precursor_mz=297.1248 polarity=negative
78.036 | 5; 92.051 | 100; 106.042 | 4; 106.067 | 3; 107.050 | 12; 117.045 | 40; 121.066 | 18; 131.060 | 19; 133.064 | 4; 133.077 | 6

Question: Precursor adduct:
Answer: [M-H]-
Question: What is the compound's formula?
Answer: C17H18N2O3
Question: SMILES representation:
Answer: Cc1ccc2c(c1)CN(Cc1ncccc1C(=O)O)CCO2
Question: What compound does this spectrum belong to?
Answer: 2-[(7-methyl-2,3,4,5-tetrahydro-1,4-benzoxazepin-4-yl)methyl]pyridine-3-carboxylic acid
Question: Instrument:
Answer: Bruker timsTOF Pro 2
Question: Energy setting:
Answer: 60 eV
Question: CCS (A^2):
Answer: 172.8
